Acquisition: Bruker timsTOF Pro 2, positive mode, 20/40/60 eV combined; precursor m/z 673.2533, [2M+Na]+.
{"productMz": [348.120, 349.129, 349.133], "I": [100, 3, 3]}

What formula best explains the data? C19H19NO4. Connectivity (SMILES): O=C(O)c1ccc(CNC(=O)C2CC23CCCc2ccccc23)o1.
